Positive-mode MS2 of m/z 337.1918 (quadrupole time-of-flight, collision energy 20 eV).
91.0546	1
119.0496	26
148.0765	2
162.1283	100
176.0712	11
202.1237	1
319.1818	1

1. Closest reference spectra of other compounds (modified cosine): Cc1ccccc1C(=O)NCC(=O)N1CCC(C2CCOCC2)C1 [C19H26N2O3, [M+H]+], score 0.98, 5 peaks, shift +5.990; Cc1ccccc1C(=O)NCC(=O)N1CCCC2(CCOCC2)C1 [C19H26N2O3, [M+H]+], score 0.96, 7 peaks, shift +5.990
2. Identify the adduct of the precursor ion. [M+H]+
3. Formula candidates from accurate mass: C21H24N2O2 (+2.2 ppm), C11H25FN8OS (-3.2 ppm), C13H29ClN6S (-5.3 ppm); 32 CHNOPSFCl formulas within 10 ppm
4. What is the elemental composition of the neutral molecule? C21H24N2O2
5. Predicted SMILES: Cc1ccccc1C(=O)NCC(=O)N1CCC(c2ccccc2)CC1
